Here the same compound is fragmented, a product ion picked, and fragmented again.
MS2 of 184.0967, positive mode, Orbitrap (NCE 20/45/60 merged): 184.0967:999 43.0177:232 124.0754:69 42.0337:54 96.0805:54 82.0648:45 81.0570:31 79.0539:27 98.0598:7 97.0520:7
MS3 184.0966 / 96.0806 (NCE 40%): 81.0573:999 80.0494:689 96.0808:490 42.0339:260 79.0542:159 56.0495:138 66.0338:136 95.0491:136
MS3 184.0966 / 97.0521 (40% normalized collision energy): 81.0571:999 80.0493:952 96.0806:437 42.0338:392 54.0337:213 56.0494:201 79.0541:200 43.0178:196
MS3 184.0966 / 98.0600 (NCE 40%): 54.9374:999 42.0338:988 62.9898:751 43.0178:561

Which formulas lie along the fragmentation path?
C9H14NO3+, minus C3H4O3 gives C6H10N+
C9H14NO3+, minus C4H7O2 gives C5H7NO+
C9H14NO3+, minus C4H6O2 gives C5H8NO+
Question: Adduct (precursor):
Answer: [M+H]+
Question: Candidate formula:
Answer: C9H13NO3
Question: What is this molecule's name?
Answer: 2-(dimethyl-1,2-oxazol-4-yl)-2-methylpropanoic acid
Question: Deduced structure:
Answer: Cc1noc(C)c1C(C)(C)C(=O)O
